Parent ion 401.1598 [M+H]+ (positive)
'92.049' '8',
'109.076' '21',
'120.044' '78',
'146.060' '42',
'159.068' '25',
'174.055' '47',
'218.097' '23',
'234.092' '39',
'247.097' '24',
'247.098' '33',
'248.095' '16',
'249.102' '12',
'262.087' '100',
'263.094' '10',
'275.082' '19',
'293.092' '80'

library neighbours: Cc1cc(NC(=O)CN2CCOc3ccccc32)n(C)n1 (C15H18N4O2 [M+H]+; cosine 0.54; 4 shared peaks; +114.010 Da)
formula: C23H20N4O3
groups: phenol, nitro, benzene ring, pyridine
name: BoNT-IN-1
smiles: Cc1ccnc(NC(c2ccccc2[N+](=O)[O-])c2ccc3ccc(C)nc3c2O)c1
instrument: Orbitrap ID-X
collision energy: NCE 15/20/60 merged
